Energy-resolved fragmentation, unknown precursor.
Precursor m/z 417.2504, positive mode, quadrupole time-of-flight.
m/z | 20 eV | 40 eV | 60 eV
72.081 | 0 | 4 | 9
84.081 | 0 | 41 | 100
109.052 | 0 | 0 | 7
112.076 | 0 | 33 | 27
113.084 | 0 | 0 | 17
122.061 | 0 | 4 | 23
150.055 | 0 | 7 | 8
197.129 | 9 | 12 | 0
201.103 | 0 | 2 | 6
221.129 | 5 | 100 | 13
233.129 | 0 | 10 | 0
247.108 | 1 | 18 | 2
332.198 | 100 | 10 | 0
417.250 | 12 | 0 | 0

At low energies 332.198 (C18H26N3O3+) dominates the spectrum; 84.081 (C5H10N+) does so at high energies.
Adduct: [M+H]+
Fragments: 332.198 C18H26N3O3+, 247.108 C13H15N2O3+, 221.129 C12H17N2O2+, 197.129 C10H17N2O2+, 122.061 C7H8NO+, 112.076 C6H10NO+, 84.081 C5H10N+
Formula: C22H32N4O4
Smiles: CC(C)NC(=O)N1CCCC(C(=O)Nc2cccc(OCC(=O)N3CCCC3)c2)C1
Name: N3-{3-[2-oxo-2-(pyrrolidin-1-yl)ethoxy]phenyl}-N1-(propan-2-yl)piperidine-1,3-dicarboxamide
